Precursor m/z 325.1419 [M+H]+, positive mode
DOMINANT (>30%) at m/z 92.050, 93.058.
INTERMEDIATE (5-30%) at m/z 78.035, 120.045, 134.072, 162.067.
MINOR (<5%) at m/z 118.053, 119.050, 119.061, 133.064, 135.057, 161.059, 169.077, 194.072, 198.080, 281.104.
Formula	C16H16N6O2
Fragments	120.045 C7H6NO+, 93.058 C6H7N+, 92.050 C6H6N+
Smiles	COc1ccc(NC(=O)c2ccc(C)nc2)cc1-n1nnnc1C
Instrument	Bruker timsTOF Pro 2
Collision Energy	60 eV
Ccs	173.6
